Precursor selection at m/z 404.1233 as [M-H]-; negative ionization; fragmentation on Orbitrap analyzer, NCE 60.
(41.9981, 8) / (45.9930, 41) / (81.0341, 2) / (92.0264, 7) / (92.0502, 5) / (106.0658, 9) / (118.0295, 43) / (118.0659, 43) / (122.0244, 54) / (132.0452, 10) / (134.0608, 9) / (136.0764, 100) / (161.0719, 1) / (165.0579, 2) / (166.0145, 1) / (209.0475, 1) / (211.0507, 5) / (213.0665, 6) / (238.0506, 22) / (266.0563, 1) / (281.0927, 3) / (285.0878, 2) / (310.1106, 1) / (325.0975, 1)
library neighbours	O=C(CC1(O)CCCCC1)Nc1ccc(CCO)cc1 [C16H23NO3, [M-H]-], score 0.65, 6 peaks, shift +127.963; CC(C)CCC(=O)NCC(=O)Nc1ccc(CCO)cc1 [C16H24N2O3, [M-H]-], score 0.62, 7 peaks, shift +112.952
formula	C22H19N3O5
fragments	136.0764 C8H10NO-, 122.0244 C6H4NO2-, 118.0295 C7H4NO-
groups	amide, alcohol, nitro, benzene ring
smiles	O=C(Nc1ccccc1C(=O)Nc1ccc(CCO)cc1)c1ccc([N+](=O)[O-])cc1
